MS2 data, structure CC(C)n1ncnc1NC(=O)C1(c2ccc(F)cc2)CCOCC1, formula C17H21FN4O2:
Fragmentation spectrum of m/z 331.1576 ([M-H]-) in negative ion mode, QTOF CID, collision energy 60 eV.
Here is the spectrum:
strong (>30%): 109.0156 [C3HN4O-] 121.0452 [C8H6F-] 127.0531 147.0619 [C10H8F-] 159.0615 [C11H8F-] 175.0566 [C11H8FO-] 177.0717 [C11H10FO-]
medium (5-30%): 83.0361 [C2H3N4-]
Collision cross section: 174.9
